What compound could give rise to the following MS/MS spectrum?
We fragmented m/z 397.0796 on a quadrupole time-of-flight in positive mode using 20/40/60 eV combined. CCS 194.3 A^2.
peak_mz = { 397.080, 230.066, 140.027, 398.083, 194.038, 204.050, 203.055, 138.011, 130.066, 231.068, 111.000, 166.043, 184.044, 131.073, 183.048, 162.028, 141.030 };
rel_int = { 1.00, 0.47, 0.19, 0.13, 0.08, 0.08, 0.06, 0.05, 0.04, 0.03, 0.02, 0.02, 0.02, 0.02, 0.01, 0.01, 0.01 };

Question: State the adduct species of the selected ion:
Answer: [M+H]+
Question: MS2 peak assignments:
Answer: 230.066 C8H7F3N5+; 194.038 C10H9ClNO+; 140.027 C7H7ClN+
Question: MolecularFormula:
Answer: C16H12ClF3N6O
Question: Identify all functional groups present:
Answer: lactam, aniline nitrogen, benzene ring, pyrimidine, trifluoromethyl, aryl chloride
Question: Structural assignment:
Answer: O=C1C(Nc2cc(C(F)(F)F)nc3ncnn23)CCN1c1ccc(Cl)cc1
